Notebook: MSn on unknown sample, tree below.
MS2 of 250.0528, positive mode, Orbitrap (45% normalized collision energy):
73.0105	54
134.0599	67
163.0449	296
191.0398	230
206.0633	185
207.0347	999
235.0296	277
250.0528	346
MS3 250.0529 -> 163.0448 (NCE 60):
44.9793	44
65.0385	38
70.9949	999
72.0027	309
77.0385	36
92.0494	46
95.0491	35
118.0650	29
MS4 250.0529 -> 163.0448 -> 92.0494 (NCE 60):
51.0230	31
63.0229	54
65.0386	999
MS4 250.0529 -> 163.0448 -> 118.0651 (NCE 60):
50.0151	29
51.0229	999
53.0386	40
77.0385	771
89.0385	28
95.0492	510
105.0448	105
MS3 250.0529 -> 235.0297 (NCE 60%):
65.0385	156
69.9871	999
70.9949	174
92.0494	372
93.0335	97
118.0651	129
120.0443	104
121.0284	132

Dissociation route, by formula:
C12H12NO3S+ -(C3H3O3)-> C9H9NS+ -(CHS)-> C8H8N+
C12H12NO3S+ -(CH3)-> C11H9NO3S+
Which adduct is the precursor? [M+H]+. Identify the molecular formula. C12H11NO3S. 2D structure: COc1cccc(-c2nc(C)c(C(=O)O)s2)c1.
